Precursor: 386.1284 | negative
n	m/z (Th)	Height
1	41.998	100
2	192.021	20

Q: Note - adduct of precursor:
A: [M-H]-
Q: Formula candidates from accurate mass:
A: C13H21F4N5O2S (+1.2 ppm), C20H22ClN3O3 (+1.8 ppm), C15H27F2NO4S2 (+1.9 ppm), C16H26ClF3NO2P (+3.9 ppm), C12H27Cl2N7OS (-4.7 ppm); 54 CHNOPSFCl formulas within 5 ppm
Q: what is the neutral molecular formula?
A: C20H22ClN3O3
Q: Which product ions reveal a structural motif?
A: 41.998 = cyanate
Q: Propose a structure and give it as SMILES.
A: O=C(NC1CC(=O)N(c2ccc(Cl)cc2)C1)N(CCO)Cc1ccccc1
Q: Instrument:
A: Orbitrap ID-X
Q: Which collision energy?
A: 60% (normalized)
